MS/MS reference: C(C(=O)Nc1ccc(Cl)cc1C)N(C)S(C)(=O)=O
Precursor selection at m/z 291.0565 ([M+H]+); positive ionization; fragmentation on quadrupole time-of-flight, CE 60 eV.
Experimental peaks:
s (>30%) | 78.9846 106.0647 107.0735 117.0578
m (5-30%) | 79.0540 89.0381 90.0471 118.0653 122.0274 125.0161 127.0193 140.0280 141.0344
